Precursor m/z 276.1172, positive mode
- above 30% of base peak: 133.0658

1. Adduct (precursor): [M+H]+
2. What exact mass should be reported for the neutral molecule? 275.1092
3. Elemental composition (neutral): C14H17N3OS
4. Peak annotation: 133.0658 C9H9O+
5. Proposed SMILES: CC(C)c1nnc(NCc2ccc3c(c2)CCO3)s1
6. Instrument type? Bruker timsTOF Pro 2
7. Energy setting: 20 eV
8. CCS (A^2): 165.5
